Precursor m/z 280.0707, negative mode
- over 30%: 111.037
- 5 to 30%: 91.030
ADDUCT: [M-H]-
FORMULA: C13H10F3N3O
PRECURSOR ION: C13H9F3N3O-
SMILES: O=C(NCc1cc(F)ccc1F)Nc1ccncc1F
INSTRUMENT: Bruker timsTOF Pro 2
COLLISION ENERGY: 40 eV
CCS: 160.6
